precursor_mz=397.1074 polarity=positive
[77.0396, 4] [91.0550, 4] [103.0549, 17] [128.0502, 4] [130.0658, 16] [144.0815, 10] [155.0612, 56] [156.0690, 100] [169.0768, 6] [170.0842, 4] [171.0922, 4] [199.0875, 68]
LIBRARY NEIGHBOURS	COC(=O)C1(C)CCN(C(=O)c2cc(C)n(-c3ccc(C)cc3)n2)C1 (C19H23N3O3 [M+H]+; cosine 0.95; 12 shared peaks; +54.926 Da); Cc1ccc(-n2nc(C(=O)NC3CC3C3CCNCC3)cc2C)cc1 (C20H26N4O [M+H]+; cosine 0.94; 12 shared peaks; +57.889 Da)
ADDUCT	[M+H]+
FORMULA	C20H17ClN4O3
FRAGMENTS	169.0768 C11H9N2+; 156.0690 C10H8N2+; 155.0612 C10H7N2+
SMILES	Cc1ccc(-n2nc(C(=O)Nc3cc4c(cc3Cl)NC(=O)CO4)cc2C)cc1
INSTRUMENT	Bruker timsTOF Pro 2
COLLISION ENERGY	60 eV
CCS	201.8
